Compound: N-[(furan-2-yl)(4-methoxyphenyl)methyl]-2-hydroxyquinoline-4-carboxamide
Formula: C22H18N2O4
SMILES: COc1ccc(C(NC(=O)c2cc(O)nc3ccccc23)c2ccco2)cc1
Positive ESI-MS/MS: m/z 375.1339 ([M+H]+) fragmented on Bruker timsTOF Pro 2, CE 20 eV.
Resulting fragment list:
     peak_mz    abundance   Annotation
======================================
     187.077          100    C12H11O2+
     375.135           82  C22H19N2O4+
     267.078           38  C15H11N2O3+
     172.041           36    C10H6NO2+
     121.066           22       C8H9O+
     202.088            5   C12H12NO2+
     144.045            3      C9H6NO+
